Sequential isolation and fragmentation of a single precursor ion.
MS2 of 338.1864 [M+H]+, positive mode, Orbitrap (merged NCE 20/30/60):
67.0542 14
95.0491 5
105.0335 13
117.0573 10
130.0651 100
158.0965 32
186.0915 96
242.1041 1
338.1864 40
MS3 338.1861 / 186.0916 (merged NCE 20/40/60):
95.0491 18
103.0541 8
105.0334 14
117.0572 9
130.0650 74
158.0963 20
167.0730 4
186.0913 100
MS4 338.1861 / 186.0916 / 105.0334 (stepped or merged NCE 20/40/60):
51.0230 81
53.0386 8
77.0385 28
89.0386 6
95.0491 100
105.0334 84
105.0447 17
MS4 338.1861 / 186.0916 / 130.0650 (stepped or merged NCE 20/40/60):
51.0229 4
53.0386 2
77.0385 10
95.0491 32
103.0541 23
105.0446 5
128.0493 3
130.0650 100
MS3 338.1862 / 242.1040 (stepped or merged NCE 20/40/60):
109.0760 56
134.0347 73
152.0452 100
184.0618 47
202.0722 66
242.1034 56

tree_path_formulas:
C20H24N3O2+, minus C8H12N2O gives C12H12NO+, minus C5H7N gives C7H5O+
C20H24N3O2+, minus C8H12N2O gives C12H12NO+, minus C3H4O gives C9H8N+
C20H24N3O2+, minus C6H10N gives C14H14N2O2+
1. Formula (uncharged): C20H23N3O2
2. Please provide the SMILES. CN(CCCc1cc(-c2ccccc2)no1)C(=O)C1(C#N)CCCC1
